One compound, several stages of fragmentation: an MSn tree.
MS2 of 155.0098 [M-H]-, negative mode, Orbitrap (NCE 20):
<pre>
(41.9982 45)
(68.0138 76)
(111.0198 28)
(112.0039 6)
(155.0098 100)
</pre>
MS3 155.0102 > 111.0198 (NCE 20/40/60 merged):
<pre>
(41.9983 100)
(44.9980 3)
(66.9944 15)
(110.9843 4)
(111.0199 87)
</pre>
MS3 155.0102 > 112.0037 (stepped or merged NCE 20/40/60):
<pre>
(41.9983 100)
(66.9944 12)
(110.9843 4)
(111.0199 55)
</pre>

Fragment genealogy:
C5H3N2O4- -(CO2)-> C4H3N2O2-
C5H3N2O4- -(CHNO)-> C4H2NO3-
- Neutral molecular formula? C5H4N2O4
- Annotation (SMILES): O=C(O)c1c[nH]c(=O)[nH]c1=O
- What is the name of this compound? 2,4-Dihydroxypyrimidine-5-carboxylic acid
- Which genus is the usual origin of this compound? Stevia
